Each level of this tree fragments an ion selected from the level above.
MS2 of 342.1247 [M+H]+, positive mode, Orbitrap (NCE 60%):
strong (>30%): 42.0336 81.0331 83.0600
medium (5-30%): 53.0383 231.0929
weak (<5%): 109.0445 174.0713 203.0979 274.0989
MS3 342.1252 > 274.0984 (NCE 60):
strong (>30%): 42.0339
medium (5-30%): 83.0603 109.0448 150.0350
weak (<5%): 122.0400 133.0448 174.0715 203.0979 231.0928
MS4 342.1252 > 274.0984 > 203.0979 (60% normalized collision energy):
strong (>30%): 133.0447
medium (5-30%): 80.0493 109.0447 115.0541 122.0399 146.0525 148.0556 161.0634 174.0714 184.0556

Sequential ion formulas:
C18H17FN3O3+ -(C4H4O)-> C14H13FN3O2+ -(C2HNO2)-> C12H12FN2+
Q: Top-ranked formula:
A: C18H16FN3O3
Q: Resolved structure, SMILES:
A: c1(C2NC(=O)N(C)C3=C2C(=O)N(Cc2ccco2)C3)ccc(F)cc1
